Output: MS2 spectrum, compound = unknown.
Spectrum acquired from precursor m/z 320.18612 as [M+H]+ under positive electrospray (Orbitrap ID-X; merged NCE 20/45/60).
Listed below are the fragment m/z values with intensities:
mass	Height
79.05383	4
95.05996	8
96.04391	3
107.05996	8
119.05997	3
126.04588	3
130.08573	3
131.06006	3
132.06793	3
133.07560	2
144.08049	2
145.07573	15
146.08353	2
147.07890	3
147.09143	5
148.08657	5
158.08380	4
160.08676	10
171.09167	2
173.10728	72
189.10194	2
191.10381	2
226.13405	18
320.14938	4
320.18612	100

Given [M+H]+, one obtains M = 320.18612 - 1.0073 = 319.1788 Da.
5 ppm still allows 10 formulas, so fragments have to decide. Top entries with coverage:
C18H25NO4 +1.5 ppm, 18%
C19H21N5 -2.7 ppm, 94%
C12H26N5O3P +4.8 ppm, 31%
C19H21N5 was retained as the molecular formula: -2.7 ppm, RDBE 12, best fragment agreement.
Annotated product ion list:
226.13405 C14H16N3+, loss of C5H6N2
173.10728 C11H13N2+, loss of C8H9N3
160.08676 C9H10N3+, loss of C10H12N2
148.08657 C8H10N3+, loss of C11H12N2
145.07573 C9H9N2+, loss of C10H13N3
107.05996 C6H7N2+, loss of C13H15N3
95.05996 C5H7N2+, loss of C14H15N3
For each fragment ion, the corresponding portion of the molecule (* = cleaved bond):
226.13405 *CC1CCN(c2nc3ccccc3n2C)C1C*
173.10728 *CCC1CN(c2ccccn2)CC1*
160.08676 *CN(*)c1nc2ccccc2n1C
148.08657 *N(*)c1nc2ccccc2n1C
Best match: 1-methyl-2-[5-(pyridin-2-yl)-octahydropyrrolo[2,3-c]pyrrol-1-yl]-1H-1,3-benzodiazole (C19H21N5), SMILES Cn1c(N2CCC3CN(c4ccccn4)CC32)nc2ccccc21
